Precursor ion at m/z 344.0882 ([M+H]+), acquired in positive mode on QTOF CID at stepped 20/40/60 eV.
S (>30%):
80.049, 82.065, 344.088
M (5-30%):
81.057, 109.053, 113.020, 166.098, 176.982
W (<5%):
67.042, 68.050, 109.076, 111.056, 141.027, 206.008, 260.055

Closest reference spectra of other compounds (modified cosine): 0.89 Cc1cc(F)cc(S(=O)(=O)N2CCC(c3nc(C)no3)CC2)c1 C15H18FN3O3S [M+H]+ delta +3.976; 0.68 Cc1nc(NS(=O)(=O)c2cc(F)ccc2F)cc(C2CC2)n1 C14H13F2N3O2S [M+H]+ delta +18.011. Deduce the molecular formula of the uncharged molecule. C14H15F2N3O3S. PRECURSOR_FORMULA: C14H16F2N3O3S+. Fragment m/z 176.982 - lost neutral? C8H13N3O. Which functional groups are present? sulfonamide, benzene ring, piperidine, aryl fluoride. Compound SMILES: Cc1noc(C2CCN(S(=O)(=O)c3ccc(F)c(F)c3)CC2)n1. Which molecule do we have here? 1-(3,4-difluorobenzenesulfonyl)-4-(3-methyl-1,2,4-oxadiazol-5-yl)piperidine.
